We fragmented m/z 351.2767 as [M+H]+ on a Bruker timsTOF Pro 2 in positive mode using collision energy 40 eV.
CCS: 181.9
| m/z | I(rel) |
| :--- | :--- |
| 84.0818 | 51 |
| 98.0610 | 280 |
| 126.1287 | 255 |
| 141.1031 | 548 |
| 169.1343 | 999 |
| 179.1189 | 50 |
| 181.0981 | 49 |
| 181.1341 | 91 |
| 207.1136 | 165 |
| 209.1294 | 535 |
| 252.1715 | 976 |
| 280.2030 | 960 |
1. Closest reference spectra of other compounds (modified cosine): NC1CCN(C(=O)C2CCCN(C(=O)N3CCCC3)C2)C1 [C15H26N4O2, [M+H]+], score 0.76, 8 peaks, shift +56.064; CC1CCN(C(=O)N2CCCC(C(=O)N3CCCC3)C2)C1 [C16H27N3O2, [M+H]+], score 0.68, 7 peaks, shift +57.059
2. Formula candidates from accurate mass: C16H35FN4O3 (+0.3 ppm), C12H34N10S (+1.6 ppm), C19H34N4O2 (+3.6 ppm), C14H32F2N8 (-6.8 ppm); 11 CHNOPSFCl formulas within 10 ppm
3. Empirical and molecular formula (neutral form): C19H34N4O2
4. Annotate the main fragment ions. 280.2030 C15H26N3O2+, 252.1715 C13H22N3O2+, 169.1343 C9H17N2O+
5. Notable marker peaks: 84.0818 = tetrahydropyridinium (piperidine type)
6. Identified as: N,N-diethyl-1-[1-(pyrrolidine-1-carbonyl)piperidine-3-carbonyl]pyrrolidin-3-amine
7. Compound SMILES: CCN(CC)C1CCN(C(=O)C2CCCN(C(=O)N3CCCC3)C2)C1
